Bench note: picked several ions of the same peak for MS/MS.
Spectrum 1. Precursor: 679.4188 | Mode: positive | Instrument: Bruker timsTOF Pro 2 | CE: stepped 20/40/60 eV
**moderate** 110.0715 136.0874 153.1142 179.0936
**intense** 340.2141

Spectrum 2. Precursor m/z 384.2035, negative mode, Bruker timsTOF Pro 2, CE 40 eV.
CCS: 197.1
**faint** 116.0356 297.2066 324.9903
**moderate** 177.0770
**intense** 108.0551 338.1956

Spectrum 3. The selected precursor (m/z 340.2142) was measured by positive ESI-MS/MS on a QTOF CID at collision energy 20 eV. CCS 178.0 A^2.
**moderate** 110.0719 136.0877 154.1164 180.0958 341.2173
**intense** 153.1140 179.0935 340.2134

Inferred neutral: 339.2058 from 679.4188 as [2M+H]+, 339.2053 from 384.2035 as [M+HCOO]-, 339.2069 from 340.2142 as [M+H]+
{"formula": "C19H25N5O", "fragments": "from the [2M+H]+ precursor, 340.2141 C19H26N5O+; 179.0936 C8H11N4O+; 153.1142 C7H13N4+; 136.0874 C7H10N3+; 110.0715 C5H8N3+", "smiles": "C(NC(=O)NC(C)c1nnc2n1CCC2)C1(c2ccccc2C)CC1"}
